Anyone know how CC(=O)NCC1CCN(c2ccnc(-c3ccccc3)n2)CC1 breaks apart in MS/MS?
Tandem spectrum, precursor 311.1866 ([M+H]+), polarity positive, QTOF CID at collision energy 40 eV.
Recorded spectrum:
'98.097': 6.9 <C6H12N+>
'130.066': 3.4
'155.061': 6.7 <C10H7N2+>
'156.069': 8.9 <C10H8N2+>
'172.088': 16.7 <C10H10N3+>
'184.088': 31.3 <C11H10N3+>
'185.095': 21.2
'196.088': 4.1 <C12H10N3+>
'197.097': 4.6
'198.103': 13.7 <C12H12N3+>
'210.103': 5.1 <C13H12N3+>
'224.119': 10.7 <C14H14N3+>
'238.134': 7.7 <C15H16N3+>
'240.149': 3.8 <C15H18N3+>
'250.135': 2.2 <C16H16N3+>
'252.150': 59.7 <C16H18N3+>
'269.176': 27.9 <C16H21N4+>
'311.187': 100.0 <C18H23N4O+>
